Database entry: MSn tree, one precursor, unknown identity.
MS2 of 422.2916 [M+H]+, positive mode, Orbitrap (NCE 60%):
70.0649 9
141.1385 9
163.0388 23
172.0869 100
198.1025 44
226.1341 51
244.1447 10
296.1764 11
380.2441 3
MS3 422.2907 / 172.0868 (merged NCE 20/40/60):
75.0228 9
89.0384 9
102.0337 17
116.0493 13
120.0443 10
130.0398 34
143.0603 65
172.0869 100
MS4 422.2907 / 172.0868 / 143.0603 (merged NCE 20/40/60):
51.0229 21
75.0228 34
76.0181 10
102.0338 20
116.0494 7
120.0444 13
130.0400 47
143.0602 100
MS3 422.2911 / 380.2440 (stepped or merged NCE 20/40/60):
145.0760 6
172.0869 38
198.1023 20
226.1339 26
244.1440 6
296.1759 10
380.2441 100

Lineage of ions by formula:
C25H36N5O+, minus C15H26N2O gives C10H10N3+, minus CH3N gives C9H7N2+
C25H36N5O+, minus C3H6 gives C22H30N5O+
1. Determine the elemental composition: C25H35N5O
2. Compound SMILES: Cc1nnc(N2CCC(OCC#CCN3CCN(C(C)C)CC3)CC2)c2ccccc12
3. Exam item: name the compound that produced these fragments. 1-methyl-4-[4-({4-[4-(propan-2-yl)piperazin-1-yl]but-2-yn-1-yl}oxy)piperidin-1-yl]phthalazine
